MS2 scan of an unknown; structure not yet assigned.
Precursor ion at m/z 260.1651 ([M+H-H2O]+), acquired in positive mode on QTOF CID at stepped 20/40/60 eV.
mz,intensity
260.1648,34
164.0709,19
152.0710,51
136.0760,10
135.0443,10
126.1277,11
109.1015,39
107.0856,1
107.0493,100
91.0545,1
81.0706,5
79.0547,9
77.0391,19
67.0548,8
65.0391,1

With [M+H-H2O]+ as the ion type, we get M = 260.1651 + 17.0033 = 277.1684.
Formula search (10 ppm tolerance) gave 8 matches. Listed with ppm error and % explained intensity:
C16H23NO3 +2.1 ppm, 88%
C10H24N5O2P +5.9 ppm, 68%
C9H20FN7O2 +7.7 ppm, 60%
Fragment-based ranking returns C16H23NO3; error = +2.1 ppm, RDBE = 6.
Reading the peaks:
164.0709 C9H10NO2+, loss of C7H12
152.0710 C8H10NO2+, loss of C8H12
109.1015 C8H13+, loss of C8H9NO2
107.0493 C7H7O+, loss of C9H15NO
77.0391 C6H5+, loss of C10H17NO2; phenyl
Bond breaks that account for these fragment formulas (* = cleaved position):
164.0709 *CNC(=O)Cc1cccc(O)c1
152.0710 *NC(=O)Cc1cccc(O)c1
109.1015 *CC(*)(C)C1CCCC1
107.0493 *Cc1cccc(O)c1
The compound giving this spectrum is N-(2-cyclopentyl-2-hydroxypropyl)-2-(3-hydroxyphenyl)acetamide, C16H23NO3, SMILES CC(O)(CNC(=O)Cc1cccc(O)c1)C1CCCC1.
